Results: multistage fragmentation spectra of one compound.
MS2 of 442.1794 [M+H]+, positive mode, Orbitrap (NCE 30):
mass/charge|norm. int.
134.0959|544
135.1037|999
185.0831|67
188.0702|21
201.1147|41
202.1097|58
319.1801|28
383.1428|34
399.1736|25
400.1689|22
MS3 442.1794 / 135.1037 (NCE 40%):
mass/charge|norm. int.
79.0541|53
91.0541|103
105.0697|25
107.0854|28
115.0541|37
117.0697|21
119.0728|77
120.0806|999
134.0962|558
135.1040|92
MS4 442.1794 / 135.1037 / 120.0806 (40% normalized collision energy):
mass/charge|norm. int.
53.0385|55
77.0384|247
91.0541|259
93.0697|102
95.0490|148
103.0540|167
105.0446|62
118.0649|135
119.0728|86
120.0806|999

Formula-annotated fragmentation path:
C23H28N3O4S+, minus C14H15N2O4S gives C9H13N+, minus CH3 gives C8H10N+
FORMULA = C23H27N3O4S
SMILES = Cc1cc(C)cc(C)c1NS(=O)(=O)c1cc(-c2c(CC)noc2NC(C)=O)ccc1C
NAME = N-(3-ETHYL-4-{4-METHYL-3-[(2,4,6-TRIMETHYLPHENYL)SULFAMOYL]PHENYL}-1,2-OXAZOL-5-YL)ACETAMIDE
